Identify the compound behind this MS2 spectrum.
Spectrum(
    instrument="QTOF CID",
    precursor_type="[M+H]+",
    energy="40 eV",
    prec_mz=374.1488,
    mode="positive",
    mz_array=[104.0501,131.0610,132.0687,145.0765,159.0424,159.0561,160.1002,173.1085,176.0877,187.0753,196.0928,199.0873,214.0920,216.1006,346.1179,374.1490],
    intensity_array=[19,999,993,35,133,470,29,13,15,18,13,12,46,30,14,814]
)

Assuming [M+H]+, what neutral mass results? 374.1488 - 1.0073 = 373.1415 Da.
Taking C20H18F3N3O from the 86 candidates at 10 ppm (+3.6 ppm error, RDBE 12).
Annotated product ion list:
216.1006 C11H13F3N+, loss of C9H6N2O
159.0561 C9H7N2O+, loss of C11H12F3N
159.0424 C8H6F3+, loss of C12H13N3O
132.0687 C8H8N2+, loss of C12H11F3NO
Here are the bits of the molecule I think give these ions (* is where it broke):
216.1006 *N(Cc1ccccc1C(F)(F)F)C1CC1
159.0561 *C(=O)Cc1c[nH]c2ncccc12
159.0424 *Cc1ccccc1C(F)(F)F
132.0687 *Cc1c[nH]c2ncccc12
Confirmed: c1(C(F)(F)F)ccccc1CN(C(=O)Cc1c[nH]c2ncccc12)C1CC1 (C20H18F3N3O).
